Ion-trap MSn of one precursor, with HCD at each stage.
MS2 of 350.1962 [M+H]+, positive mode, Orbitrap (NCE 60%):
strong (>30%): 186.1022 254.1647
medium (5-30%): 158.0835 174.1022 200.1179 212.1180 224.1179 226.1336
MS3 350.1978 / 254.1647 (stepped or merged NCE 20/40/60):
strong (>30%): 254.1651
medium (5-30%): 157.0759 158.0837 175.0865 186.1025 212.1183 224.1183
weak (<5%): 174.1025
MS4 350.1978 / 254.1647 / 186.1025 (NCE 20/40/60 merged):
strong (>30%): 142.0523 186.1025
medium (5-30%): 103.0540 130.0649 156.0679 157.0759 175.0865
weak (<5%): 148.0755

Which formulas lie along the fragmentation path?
C20H24N5O+, minus C4H4N2O gives C16H20N3+, minus C5H8 gives C11H12N3+
Q: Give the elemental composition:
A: C20H23N5O
Q: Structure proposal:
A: Cc1cc(C)c2ccc(N3CCC(COc4cnccn4)CC3)nc2n1
